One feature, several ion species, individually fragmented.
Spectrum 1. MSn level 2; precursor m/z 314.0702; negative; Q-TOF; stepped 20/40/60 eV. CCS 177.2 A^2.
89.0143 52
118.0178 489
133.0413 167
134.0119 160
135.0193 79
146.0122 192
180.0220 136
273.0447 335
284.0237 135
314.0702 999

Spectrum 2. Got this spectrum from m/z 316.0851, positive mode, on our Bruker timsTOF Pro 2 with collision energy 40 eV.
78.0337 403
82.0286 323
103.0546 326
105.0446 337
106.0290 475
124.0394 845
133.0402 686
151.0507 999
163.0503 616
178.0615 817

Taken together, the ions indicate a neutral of 315.0775 from 314.0702 as [M-H]-, 315.0778 from 316.0851 as [M+H]+.
Q: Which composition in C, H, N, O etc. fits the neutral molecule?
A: C16H14ClN3O2
Q: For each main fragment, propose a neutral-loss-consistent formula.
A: from the [M+H]+ precursor, 178.0615 C8H8N3O2+; 163.0503 C8H7N2O2+; 133.0402 C7H5N2O+; 105.0446 C6H5N2+; 103.0546 C8H7+
Q: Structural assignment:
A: c1(C(=O)NC(C)c2ccc(Cl)cc2)cnc2onc(C)c2c1
